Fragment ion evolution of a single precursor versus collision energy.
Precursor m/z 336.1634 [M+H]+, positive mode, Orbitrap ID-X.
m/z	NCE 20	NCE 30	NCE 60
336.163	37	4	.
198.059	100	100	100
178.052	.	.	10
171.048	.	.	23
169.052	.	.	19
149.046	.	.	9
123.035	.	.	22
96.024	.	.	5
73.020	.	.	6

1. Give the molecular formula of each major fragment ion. 198.059 C7H6F2N5+, 171.048 C6H5F2N4+
2. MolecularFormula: C16H19F2N5O
3. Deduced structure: FC(F)c1nnc2ccc(N3CC4(CCOCC4)C3C3CC3)nn12
